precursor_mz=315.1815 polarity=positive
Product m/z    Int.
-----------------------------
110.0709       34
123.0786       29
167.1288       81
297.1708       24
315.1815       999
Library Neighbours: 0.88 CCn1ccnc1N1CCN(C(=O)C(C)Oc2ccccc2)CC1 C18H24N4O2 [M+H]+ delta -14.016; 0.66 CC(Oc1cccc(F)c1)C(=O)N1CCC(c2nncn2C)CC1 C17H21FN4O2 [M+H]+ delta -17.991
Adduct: [M+H]+
Candidate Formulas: C17H22N4O2 (-0.2 ppm), C8H24FN8O2P (-0.5 ppm), C17H30OS2 (+1.3 ppm), C10H22N10S (-2.3 ppm), C14H23FN4O3 (-3.8 ppm); 16 CHNOPSFCl formulas within 5 ppm
Formula: C17H22N4O2
Fragments: 167.1288 C8H15N4+, 110.0709 C5H8N3+
Groups: amide, benzene ring, piperazine, imidazole
Smiles: Cc1ccc(OCC(=O)N2CCN(c3nccn3C)CC2)cc1
Instrument: Orbitrap ID-X
Collision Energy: NCE 20
